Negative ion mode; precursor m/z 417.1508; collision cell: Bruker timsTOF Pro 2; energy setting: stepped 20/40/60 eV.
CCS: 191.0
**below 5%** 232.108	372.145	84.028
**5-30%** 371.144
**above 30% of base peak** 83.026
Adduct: [M+HCOO]-. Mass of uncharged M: 372.1522. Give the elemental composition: C15H19F3N6O2. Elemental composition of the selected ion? C16H20F3N6O4-. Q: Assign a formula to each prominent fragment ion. 371.144 C15H18F3N6O2-, 83.026 C3H3N2O-. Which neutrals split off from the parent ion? CH2O2 (formic acid from the adduct) to 371.144. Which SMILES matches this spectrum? Cc1nc(CNC(=O)N(C)CC2CCc3nc(C(F)(F)F)cn3C2)no1.
